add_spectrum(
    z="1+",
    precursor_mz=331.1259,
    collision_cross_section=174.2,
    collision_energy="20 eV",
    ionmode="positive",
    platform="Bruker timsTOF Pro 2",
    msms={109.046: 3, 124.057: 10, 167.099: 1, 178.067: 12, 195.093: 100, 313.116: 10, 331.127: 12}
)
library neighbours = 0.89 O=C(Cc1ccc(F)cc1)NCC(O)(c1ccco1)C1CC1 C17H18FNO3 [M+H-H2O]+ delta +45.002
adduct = [M+H]+
candidate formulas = C18H16F2N2O2 (+1.9 ppm), C12H19ClN6O3 (-6.3 ppm), C12H21ClF2N2O4 (+8.6 ppm), C9H18N10S2 (+8.8 ppm); 66 CHNOPSFCl formulas within 10 ppm
formula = C18H16F2N2O2
fragments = 313.116 C18H15F2N2O+, 195.093 C10H12FN2O+
neutral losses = H2O (water) to 313.116
smiles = O=C(Cc1ccccc1F)NC1CCN(c2ccccc2F)C1=O
